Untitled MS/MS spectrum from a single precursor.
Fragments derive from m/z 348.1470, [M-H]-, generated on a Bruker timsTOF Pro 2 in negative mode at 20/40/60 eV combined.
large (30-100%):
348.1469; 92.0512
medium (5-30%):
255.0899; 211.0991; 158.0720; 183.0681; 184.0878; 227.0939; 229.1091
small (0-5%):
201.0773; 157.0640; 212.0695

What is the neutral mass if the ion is [M-H]-? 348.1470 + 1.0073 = 349.1543 Da.
Of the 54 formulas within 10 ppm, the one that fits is C19H19N5O2 (+1.2 ppm, RDBE 13).
So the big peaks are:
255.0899 C13H11N4O2-, loss of C6H7N
229.1091 C12H13N4O-, loss of C7H5NO
227.0939 C12H11N4O-, loss of C7H7NO
211.0991 C12H11N4-, loss of C7H7NO2
201.0773 C10H9N4O-, loss of C9H9NO
183.0681 C10H7N4-, loss of C9H11NO2
158.0720 C9H8N3-, loss of C10H10N2O2
92.0512 C6H6N-, loss of C13H12N4O2
Here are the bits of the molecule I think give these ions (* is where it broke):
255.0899 *C(=O)C(C)NC(=O)c1cccc(-c2n[nH]c(C)n2)c1
229.1091 *C(C)NC(=O)c1cccc(-c2n[nH]c(C)n2)c1
227.0939 *C(C)NC(=O)c1cccc(-c2n[nH]c(C)n2)c1
201.0773 *NC(=O)c1cccc(-c2n[nH]c(C)n2)c1
So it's Cc1nc(-c2cccc(C(=O)NC(C)C(=O)Nc3ccccc3)c2)n[nH]1, which fits C19H19N5O2.
